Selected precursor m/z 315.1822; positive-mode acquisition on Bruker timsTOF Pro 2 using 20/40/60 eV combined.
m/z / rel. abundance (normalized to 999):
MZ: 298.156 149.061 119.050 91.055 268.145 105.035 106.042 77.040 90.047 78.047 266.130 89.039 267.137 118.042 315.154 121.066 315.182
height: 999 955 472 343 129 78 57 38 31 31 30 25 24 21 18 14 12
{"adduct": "[M+H]+", "formula": "C17H22N4O2", "smiles": "CCn1cnc2c1CCN(C(=O)c1cc(CN)ccc1OC)C2"}
